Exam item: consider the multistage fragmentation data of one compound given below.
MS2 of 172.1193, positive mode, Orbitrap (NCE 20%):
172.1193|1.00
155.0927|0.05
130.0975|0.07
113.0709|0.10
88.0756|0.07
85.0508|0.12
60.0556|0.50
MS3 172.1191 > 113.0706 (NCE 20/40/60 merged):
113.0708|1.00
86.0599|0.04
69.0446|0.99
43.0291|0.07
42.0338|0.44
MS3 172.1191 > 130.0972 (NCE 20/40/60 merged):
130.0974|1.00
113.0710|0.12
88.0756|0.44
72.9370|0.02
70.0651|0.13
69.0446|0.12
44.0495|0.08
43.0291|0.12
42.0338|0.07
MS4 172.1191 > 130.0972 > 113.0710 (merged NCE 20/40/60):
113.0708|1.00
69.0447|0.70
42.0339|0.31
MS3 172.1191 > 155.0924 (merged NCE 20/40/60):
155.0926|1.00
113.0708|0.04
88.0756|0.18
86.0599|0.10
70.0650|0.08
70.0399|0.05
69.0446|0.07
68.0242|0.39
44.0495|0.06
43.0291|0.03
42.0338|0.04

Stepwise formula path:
C6H14N5O+ -(CH5N3)-> C5H9N2O+
C6H14N5O+ -(CH2N2)-> C5H12N3O+ -(H3N)-> C5H9N2O+
C6H14N5O+ -(H3N)-> C6H11N4O+
How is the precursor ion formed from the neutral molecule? [M+H]+
Proposed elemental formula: C6H13N5O
Compound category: Organonitrogen compounds / Guanidines
Report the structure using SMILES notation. N=C(N=C(N)N)N1CCOCC1
Substance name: N-carbamimidoylmorpholine-4-carboximidamide
